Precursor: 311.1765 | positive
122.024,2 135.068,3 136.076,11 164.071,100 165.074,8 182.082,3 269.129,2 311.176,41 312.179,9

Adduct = [M+H]+
Formula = C19H22N2O2
Fragments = 164.071 C9H10NO2+; 136.076 C8H10NO+
Smiles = C(=O)(c1ncccc1OCCC)N1CCc2cc(C)c(C)cc21
Instrument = Bruker timsTOF Pro 2
Collision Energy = 20 eV
Ccs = 175.1
